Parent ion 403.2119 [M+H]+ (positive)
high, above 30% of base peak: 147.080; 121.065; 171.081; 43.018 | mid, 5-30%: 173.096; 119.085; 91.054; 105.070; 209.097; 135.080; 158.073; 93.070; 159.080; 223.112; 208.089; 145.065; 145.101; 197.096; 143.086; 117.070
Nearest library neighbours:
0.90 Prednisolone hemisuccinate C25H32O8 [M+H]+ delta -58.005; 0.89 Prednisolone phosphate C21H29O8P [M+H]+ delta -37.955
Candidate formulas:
C23H30O6 (+1.0 ppm), C20H31FO7 (-1.9 ppm), C15H33F2N4O2PS (+4.1 ppm); 48 CHNOPSFCl formulas within 5 ppm
Empirical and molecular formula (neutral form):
C23H30O6
Elucidated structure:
CC(=O)OCC(=O)C1(O)CCC2C3CCC4=CC(=O)C=CC4(C)C3C(O)CC21C
Putative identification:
prednisolone acetate
Has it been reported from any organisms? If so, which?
Rehmannia glutinosa
MS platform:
Orbitrap ID-X
Energy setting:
NCE 60
